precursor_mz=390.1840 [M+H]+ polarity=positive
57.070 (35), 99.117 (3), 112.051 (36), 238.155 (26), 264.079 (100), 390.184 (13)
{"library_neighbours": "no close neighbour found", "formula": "C17H25F2N3O5", "groups": "amide, alcohol, pyrimidine", "smiles": "CCCC(CCC)C(=O)Nc1ccn(C2OC(CO)C(O)C2(F)F)c(=O)n1", "instrument": "Orbitrap ID-X", "collision_energy": "NCE 20%"}
